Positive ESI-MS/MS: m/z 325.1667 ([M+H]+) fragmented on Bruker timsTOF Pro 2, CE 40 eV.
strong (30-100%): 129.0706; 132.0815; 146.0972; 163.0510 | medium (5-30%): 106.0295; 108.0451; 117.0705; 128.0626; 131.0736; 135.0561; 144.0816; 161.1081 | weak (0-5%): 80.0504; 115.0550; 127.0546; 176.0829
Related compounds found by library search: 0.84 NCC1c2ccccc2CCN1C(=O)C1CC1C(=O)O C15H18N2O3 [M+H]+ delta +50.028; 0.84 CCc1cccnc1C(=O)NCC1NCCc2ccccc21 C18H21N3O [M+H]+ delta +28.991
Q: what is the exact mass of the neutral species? 324.1586
Formula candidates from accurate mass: C18H20N4O2 (+2.5 ppm), C14H26ClFN2O3 (-6.7 ppm), C12H25ClN4O4 (+9.2 ppm); 34 CHNOPSFCl formulas within 10 ppm
So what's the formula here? C18H20N4O2
Which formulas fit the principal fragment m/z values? 163.0510 C8H7N2O2+, 146.0972 C10H12N+, 132.0815 C9H10N+, 129.0706 C10H9+, 117.0705 C9H9+
Tentative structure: CNC(=O)c1ccc(C(=O)NCC2NCCc3ccccc32)cn1
